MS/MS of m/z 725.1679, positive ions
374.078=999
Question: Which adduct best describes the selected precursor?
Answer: [2M+Na]+
Question: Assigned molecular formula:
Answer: C15H17N3O5S
Question: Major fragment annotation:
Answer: 374.078 C15H17N3NaO5S+
Question: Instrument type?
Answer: Bruker timsTOF Pro 2
Question: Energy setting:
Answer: 20/40/60 eV combined
Question: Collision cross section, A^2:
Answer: 259.5
